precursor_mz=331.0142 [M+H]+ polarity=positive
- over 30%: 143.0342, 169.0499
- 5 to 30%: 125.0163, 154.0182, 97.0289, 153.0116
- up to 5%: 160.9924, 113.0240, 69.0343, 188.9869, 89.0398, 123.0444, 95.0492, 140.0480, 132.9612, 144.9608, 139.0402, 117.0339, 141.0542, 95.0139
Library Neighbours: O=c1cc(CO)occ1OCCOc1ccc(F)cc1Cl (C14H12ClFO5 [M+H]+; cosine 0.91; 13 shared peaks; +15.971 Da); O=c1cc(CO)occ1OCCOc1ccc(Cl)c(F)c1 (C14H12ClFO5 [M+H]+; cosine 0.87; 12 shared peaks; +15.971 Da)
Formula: C14H12Cl2O5
Smiles: c1(OCCOc2coc(CO)cc2=O)cc(Cl)ccc1Cl
Instrument: Bruker timsTOF Pro 2
Collision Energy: 40 eV
Ccs: 172.2
